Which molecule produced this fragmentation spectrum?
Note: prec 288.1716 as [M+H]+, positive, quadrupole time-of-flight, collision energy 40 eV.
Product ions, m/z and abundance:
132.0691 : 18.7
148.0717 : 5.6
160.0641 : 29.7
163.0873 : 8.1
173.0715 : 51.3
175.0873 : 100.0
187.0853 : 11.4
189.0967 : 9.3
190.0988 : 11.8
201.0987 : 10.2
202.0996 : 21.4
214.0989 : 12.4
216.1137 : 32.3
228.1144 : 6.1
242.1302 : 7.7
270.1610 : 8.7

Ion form [M+H]+; neutral M computed as 288.1716 - 1.0073 = 287.1643.
10 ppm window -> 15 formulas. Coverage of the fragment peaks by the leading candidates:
C14H26NO3P -2.5 ppm, 89%
C15H26ClNO2 -3.1 ppm, 89%
C16H21N3O2 +3.3 ppm, 93%
C11H22ClN7 +6.3 ppm, 81%
C9H18FN9O +8.7 ppm, 93%
Parsimony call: C16H21N3O2 (+3.3 ppm, RDBE 8) beats C9H18FN9O, which covers the fragments equally but needs more heteroatom kinds.
Explained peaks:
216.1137 C12H14N3O+, loss of C4H8O
202.0996 C11H12N3O+, loss of C5H10O
175.0873 C10H11N2O+, loss of C6H11NO
173.0715 C10H9N2O+, loss of C6H13NO
160.0641 C9H8N2O+, loss of C7H14NO
Structural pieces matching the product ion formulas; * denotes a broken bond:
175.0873 *c1nc2ccc(OC)cc2nc1C
173.0715 *c1nc2ccc(OC)cc2nc1C
Hence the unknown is COc1ccc2nc(N3CCCC(O)CC3)c(C)nc2c1, corresponding to C16H21N3O2.
